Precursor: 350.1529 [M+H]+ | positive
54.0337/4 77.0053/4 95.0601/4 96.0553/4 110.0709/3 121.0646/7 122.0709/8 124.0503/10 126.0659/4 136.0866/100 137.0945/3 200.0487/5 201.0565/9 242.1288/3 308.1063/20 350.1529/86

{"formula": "C17H23N3O3S", "smiles": "Cc1ccc(C(C)C)c(OCc2nnc3n2CCS(=O)(=O)CC3)c1", "instrument": "Orbitrap ID-X, MSn scans merged into one pseudo-MS2", "collision_energy": "stepped or merged NCE 15/20/40/45/60"}
